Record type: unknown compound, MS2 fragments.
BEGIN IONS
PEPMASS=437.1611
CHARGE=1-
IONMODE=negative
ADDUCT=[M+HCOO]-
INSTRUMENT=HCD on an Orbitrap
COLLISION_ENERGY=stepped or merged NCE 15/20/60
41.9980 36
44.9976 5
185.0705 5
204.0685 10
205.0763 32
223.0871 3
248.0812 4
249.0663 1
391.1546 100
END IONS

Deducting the [M+HCOO]- adduct from the precursor gives 437.1611 - 44.9982 = 392.1629 Da.
Of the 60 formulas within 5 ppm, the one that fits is C25H20N4O (-2.1 ppm, RDBE 18).
Explaining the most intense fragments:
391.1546 C25H19N4O-, loss of formic acid from the adduct (CH2O2)
248.0812 C15H10N3O-, loss of C11H11NO2
205.0763 C14H9N2-, loss of C12H12N2O3
185.0705 C11H9N2O-, loss of C15H12N2O2
41.9980 CNO-, loss of C25H21N3O2; cyanate
Fragment-to-structure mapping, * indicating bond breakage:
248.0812 *NC(=O)c1cc(-c2ccncc2)nc2ccccc12
205.0763 *c1cc(-c2ccncc2)nc2ccccc12
185.0705 *C(=O)NCCc1c[nH]c2ccccc12
State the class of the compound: Quinoline carboxamides
Compound: O=C(NCCc1c[nH]c2ccccc12)c1cc(-c2ccncc2)nc2ccccc12; Formula: C25H20N4O
